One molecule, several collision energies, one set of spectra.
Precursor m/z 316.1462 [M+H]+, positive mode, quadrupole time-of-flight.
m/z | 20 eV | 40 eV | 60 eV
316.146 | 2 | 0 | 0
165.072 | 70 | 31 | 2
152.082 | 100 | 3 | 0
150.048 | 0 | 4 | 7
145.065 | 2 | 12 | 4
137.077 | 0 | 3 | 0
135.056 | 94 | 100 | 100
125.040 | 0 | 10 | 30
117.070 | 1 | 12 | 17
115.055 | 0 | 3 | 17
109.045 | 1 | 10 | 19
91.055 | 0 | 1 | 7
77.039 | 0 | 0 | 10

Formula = C17H18FN3O2
Smiles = O=C(NC1CCCOc2c(F)cccc21)c1cc2n(n1)CCC2
